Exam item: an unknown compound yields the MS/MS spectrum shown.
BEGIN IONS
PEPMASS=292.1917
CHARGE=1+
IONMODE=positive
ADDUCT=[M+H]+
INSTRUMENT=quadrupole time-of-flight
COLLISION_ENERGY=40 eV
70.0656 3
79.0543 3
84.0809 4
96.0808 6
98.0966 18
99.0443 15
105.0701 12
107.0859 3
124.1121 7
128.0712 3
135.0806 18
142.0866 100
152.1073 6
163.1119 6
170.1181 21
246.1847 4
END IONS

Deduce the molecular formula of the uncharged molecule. C17H25NO3. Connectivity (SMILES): Cc1cc(C)cc(OCCCN2CCCC(C(=O)O)C2)c1.
